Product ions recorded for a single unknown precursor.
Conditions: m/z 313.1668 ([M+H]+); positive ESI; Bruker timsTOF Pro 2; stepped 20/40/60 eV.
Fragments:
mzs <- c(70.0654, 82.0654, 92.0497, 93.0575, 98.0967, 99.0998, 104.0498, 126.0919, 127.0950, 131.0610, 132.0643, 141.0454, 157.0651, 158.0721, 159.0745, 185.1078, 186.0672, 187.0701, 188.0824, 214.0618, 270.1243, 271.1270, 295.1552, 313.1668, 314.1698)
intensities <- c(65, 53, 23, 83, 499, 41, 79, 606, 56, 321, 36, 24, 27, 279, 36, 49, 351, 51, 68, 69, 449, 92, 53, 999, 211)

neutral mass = 312.1586
precursor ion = C17H21N4O2+
formula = C17H20N4O2
rdbe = 10
smiles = CC1NCCCC1C(=O)Nc1ccc(Oc2cnccn2)cc1
